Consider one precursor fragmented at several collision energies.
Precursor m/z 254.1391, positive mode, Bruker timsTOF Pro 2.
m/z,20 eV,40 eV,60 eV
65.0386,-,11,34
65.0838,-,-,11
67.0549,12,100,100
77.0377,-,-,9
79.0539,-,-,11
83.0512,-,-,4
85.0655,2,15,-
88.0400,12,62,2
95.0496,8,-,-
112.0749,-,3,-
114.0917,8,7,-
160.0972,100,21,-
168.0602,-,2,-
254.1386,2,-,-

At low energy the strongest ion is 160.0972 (C7H14NO3+), but at high energy 67.0549 (C5H7+) outgrows it.
ADDUCT	[M+H]+
FORMULA	C13H19NO4
SMILES	O=C(O)CN(C(=O)C1CC=CC1)C1CCOCC1
NAME	2-[1-(cyclopent-3-en-1-yl)-N-(oxan-4-yl)formamido]acetic acid
